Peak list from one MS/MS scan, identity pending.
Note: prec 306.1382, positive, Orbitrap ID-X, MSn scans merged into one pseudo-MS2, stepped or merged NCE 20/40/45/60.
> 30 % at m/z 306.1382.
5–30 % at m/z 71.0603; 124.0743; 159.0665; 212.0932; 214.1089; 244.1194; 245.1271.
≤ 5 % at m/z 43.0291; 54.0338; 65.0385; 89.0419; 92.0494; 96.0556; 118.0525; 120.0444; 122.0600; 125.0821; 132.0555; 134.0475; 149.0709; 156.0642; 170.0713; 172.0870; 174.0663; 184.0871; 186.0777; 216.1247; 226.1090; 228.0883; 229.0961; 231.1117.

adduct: [M+H]+
formula: C14H19N5OS
smiles: CCSC(C)c1nc(N)nc(Nc2ccccc2OC)n1
name: 6-[1-(ethylsulfanyl)ethyl]-N-(2-methoxyphenyl)-1,3,5-triazine-2,4-diamine
